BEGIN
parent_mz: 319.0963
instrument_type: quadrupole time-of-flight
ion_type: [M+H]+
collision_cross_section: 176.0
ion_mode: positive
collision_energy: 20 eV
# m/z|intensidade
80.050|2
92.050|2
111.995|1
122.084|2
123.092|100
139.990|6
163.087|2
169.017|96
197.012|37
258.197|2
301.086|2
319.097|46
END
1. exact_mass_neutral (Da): 318.0884
2. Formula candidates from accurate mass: C15H15ClN4O2 (+2.1 ppm), C13H20ClN2O3P (-3.1 ppm), C16H10N6O2 (+7.9 ppm), C8H20ClFN6S2 (+8.4 ppm); 75 CHNOPSFCl formulas within 10 ppm
3. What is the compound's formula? C15H15ClN4O2
4. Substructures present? amide, pyridine, aryl chloride
5. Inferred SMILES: N(CC(=O)N(C)Cc1ccncc1)C(=O)c1ccc(Cl)cn1
